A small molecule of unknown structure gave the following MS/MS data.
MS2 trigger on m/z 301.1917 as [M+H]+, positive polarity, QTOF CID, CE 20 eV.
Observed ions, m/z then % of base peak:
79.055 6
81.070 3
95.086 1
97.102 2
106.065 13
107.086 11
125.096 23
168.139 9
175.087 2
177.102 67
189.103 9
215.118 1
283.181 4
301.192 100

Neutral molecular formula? C18H24N2O2
Molecular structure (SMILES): O=C1C(NC2CCCC3OCCC23)CCN1c1ccccc1
Any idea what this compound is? 3-[(octahydro-1-benzofuran-4-yl)amino]-1-phenylpyrrolidin-2-one
